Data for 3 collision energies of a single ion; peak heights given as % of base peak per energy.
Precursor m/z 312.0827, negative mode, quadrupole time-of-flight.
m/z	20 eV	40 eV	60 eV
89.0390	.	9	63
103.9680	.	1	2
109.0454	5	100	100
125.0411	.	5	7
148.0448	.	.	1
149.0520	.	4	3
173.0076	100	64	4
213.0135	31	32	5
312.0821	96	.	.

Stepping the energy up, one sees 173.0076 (C7H6FO2S-) lose its lead to 109.0454 (C7H6F-).
Question: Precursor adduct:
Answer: [M-H]-
Question: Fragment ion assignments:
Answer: 173.0076 C7H6FO2S-, 109.0454 C7H6F-, 89.0390 C7H5-
Question: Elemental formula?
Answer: C13H16FN3O3S
Question: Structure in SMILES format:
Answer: Cc1ccc(S(=O)(=O)Nc2noc(C(C)(C)C)n2)cc1F
